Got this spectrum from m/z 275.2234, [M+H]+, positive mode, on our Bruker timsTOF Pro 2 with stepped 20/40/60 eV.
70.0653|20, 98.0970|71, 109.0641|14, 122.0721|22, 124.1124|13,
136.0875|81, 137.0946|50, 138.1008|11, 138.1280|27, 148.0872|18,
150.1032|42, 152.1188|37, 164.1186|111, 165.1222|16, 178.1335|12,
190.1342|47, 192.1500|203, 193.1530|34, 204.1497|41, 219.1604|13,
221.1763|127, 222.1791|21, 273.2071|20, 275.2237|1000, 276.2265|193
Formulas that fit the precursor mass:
C16H26N4 (+1.4 ppm), C13H27FN4O (-2.8 ppm), C15H30O4 (+6.3 ppm); 4 CHNOPSFCl formulas within 10 ppm
Formula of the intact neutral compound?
C16H26N4
Annotate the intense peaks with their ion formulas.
221.1763 C12H21N4+; 192.1500 C11H18N3+; 164.1186 C9H14N3+
What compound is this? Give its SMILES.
C1CCc2nnc(C3CCCN(CC4CC4)C3)n2CC1
